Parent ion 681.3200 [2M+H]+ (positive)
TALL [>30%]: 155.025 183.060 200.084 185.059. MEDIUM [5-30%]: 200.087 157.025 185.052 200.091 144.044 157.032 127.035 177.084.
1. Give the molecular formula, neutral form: C17H25ClN2O3
2. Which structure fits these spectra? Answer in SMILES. O(CC)c1ccc(Cl)cc1CCNC(=O)NC1CCC(O)CC1
3. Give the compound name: 3-[2-(5-chloro-2-ethoxyphenyl)ethyl]-1-(4-hydroxycyclohexyl)urea
4. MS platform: Bruker timsTOF Pro 2
5. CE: 60 eV
6. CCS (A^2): 261.3
